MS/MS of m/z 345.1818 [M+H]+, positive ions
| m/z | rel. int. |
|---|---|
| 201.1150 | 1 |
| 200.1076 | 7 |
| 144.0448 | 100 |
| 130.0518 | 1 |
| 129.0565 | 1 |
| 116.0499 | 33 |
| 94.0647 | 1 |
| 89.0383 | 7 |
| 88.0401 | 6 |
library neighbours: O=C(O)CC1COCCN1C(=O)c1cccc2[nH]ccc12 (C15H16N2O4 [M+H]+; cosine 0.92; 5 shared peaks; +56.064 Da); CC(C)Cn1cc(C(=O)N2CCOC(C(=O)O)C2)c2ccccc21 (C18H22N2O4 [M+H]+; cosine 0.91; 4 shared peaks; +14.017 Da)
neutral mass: 344.1736
candidate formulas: C19H24N2O4 (+2.7 ppm), C9H22F2N8O4 (+3.8 ppm), C17H21FN6O (-4.5 ppm), C11H28N4O6S (+4.6 ppm), C15H30ClFO5 (-6.0 ppm); 53 CHNOPSFCl formulas within 10 ppm
formula: C19H24N2O4
rdbe: 9
smiles: CC(C)Cn1cc(C(=O)N2CCOC(CC(=O)O)C2)c2ccccc21
name: 2-{4-[1-(2-methylpropyl)-1H-indole-3-carbonyl]morpholin-2-yl}acetic acid
instrument: Bruker timsTOF Pro 2
collision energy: 60 eV
ccs: 265.8
